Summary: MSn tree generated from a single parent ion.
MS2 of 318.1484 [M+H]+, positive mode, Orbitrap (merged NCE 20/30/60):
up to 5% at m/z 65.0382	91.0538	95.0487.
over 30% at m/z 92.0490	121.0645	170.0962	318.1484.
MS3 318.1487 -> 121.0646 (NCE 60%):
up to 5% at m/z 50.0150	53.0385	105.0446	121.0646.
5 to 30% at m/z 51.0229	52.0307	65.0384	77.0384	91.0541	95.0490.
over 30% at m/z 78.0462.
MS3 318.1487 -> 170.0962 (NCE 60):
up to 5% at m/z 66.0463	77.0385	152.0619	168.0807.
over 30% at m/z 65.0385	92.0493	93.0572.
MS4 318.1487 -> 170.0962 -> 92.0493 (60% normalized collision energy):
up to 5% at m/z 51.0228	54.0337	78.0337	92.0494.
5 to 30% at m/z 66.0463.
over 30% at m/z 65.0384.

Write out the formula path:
C21H20NO2+ -(C13H11NO)-> C8H9O+
C21H20NO2+ -(C9H8O2)-> C12H12N+ -(C6H6)-> C6H6N+
Proposed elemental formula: C21H19NO2. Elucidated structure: COc1ccc(CC(=O)N(c2ccccc2)c2ccccc2)cc1.
